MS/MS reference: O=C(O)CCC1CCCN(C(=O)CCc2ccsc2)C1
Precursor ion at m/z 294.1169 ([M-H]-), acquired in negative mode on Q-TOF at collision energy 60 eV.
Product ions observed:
[x=109.013 y=100; x=82.996 y=73; x=96.004 y=63; x=137.006 y=20; x=137.010 y=10; x=111.029 y=8; x=138.094 y=3; x=156.102 y=2]
